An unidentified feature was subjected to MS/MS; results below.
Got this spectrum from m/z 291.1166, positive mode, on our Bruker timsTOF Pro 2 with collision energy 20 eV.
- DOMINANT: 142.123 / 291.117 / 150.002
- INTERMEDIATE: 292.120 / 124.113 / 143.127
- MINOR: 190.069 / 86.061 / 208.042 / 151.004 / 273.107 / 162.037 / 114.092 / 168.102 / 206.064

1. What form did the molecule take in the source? [M+H]+
2. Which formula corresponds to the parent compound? C15H18N2O2S
3. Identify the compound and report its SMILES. CC1CN(C(=O)c2cc3sccc3[nH]2)CC2(CCC2)O1
4. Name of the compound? 6-methyl-8-{4H-thieno[3,2-b]pyrrole-5-carbonyl}-5-oxa-8-azaspiro[3.5]nonane
